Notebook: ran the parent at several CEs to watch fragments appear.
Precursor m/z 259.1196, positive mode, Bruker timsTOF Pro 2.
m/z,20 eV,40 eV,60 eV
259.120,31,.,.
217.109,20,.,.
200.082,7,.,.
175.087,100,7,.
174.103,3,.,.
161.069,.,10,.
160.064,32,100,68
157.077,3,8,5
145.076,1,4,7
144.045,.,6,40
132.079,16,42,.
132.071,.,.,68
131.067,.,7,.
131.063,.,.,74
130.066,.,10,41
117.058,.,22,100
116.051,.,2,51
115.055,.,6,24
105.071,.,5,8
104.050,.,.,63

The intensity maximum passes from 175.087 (C10H11N2O+) at low energy to 117.058 (C8H7N+) at high energy.
Question: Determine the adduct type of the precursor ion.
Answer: [M+H]+
Question: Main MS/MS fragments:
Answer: 217.109 C11H13N4O+; 175.087 C10H11N2O+; 160.064 C9H8N2O+; 144.045 C9H6NO+; 131.063 C8H7N2+; 130.066 C9H8N+; 117.058 C8H7N+; 116.051 C8H6N+
Question: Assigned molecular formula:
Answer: C13H14N4O2
Question: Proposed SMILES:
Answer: n1c(CNc2cccc3c2CCNC3=O)noc1C
Question: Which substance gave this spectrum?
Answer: 5-{[(5-methyl-1,2,4-oxadiazol-3-yl)methyl]amino}-1,2,3,4-tetrahydroisoquinolin-1-one
